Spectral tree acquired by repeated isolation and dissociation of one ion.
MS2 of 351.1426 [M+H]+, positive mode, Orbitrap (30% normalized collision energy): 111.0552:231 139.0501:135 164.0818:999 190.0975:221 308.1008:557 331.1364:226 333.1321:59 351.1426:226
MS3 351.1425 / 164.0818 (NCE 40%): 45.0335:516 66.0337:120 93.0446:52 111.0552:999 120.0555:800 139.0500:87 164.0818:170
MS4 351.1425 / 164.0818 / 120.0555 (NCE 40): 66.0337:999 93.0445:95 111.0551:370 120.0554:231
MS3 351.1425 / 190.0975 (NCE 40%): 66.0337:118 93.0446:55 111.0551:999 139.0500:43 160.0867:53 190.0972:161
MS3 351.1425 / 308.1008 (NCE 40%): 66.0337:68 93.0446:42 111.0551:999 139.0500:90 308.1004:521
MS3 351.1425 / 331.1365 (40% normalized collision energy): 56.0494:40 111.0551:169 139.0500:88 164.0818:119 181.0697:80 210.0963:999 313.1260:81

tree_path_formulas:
C17H18F3N4O+, minus C9H8F3N gives C8H10N3O+, minus C2H4O gives C6H6N3+
C17H18F3N4O+, minus C7H6F3N gives C10H12N3O+
C17H18F3N4O+, minus C2H5N gives C15H13F3N3O+
C17H18F3N4O+, minus FH gives C17H17F2N4O+
Elemental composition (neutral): C17H17F3N4O
Q: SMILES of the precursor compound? Cc1cncc(C(=O)N2CCN(c3cccc(C(F)(F)F)c3)CC2)n1
